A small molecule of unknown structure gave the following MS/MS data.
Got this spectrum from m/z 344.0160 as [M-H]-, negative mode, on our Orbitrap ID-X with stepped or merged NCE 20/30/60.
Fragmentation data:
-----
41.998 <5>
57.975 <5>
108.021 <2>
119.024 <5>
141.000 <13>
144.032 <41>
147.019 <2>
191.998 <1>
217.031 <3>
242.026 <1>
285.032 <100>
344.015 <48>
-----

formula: C15H11N3O3S2
groups: amide, sulfone, benzene ring
smiles: c1ccccc1S(=O)(=O)c1ccc(C(=O)Nc2nncs2)cc1
name: 4-Benzenesulfonyl-N-[1,3,4]thiadiazol-2-yl-benzamide
